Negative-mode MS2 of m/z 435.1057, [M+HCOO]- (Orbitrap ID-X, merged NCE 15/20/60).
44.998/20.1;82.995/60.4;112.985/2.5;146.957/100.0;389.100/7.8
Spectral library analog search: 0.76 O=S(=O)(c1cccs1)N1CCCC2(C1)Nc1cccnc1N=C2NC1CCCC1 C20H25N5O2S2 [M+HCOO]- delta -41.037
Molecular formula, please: C19H22N2O3S2
Suggested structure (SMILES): O=C(Nc1ccc2c(c1)CCCN2S(=O)(=O)c1cccs1)C1CCCC1
